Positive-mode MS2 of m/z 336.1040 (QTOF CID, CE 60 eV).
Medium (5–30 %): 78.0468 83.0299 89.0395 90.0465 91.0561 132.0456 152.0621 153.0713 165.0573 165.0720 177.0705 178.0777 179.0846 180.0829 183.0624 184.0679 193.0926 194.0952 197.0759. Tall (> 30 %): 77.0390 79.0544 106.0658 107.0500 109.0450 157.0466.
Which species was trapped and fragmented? [M+H]+. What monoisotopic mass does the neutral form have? 335.0969. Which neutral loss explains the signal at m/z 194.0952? C3H4F2O4. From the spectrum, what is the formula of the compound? C17H15F2NO4. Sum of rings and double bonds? 10. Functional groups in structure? carboxylic acid; amide; benzene ring. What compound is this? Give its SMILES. O=C(O)Cc1cccc(NC(=O)Cc2cccc(OC(F)F)c2)c1.
